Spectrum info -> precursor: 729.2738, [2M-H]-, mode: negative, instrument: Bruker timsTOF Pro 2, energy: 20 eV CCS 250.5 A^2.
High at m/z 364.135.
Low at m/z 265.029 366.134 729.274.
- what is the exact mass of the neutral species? 365.1409
- Give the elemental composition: C17H23N3O4S
